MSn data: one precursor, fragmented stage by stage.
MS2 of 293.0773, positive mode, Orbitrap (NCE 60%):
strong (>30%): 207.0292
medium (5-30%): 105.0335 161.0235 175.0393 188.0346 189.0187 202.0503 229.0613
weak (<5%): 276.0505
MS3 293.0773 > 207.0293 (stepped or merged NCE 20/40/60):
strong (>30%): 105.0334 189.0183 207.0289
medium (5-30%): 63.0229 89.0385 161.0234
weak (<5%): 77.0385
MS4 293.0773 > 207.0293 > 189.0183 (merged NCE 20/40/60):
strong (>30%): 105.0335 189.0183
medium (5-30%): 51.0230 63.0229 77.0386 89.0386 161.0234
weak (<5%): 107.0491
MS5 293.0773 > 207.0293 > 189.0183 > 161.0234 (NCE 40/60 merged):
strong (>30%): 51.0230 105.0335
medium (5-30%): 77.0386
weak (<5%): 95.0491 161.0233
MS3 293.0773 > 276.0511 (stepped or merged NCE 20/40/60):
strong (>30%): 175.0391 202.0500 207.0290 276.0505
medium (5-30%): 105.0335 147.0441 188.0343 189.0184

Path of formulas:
C13H13N2O6+ -(H3N)-> C13H10NO6+
1. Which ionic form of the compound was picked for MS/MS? [M+H]+
2. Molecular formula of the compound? C13H12N2O6
3. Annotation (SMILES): NC(CNC(=O)c1cc2ccc(O)cc2oc1=O)C(=O)O
4. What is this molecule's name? HADA
